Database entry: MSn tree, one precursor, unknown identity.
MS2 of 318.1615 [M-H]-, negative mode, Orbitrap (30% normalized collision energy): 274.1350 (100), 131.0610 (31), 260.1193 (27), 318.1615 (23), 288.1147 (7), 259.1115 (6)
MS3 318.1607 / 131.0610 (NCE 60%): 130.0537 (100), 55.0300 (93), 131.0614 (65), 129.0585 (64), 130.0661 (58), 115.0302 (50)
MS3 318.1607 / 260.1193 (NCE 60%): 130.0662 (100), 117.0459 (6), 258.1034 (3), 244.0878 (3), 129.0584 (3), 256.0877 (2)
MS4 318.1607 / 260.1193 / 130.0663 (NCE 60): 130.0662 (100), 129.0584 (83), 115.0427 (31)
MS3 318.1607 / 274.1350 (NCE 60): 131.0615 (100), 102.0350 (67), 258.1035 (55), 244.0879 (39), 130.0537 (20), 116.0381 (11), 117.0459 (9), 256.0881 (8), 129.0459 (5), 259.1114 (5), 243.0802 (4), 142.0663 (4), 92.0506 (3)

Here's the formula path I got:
C20H20N3O-, minus C12H13NO gives C8H7N2-
C20H20N3O-, minus C3H6O gives C17H14N3-, minus C8H6N2 gives C9H8N-
C20H20N3O-, minus C2H4O gives C18H16N3-
FORMULA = C20H21N3O
SMILES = C(C)(O)Cn1c(Cc2c(C)[nH]c3ccccc23)nc2ccccc21
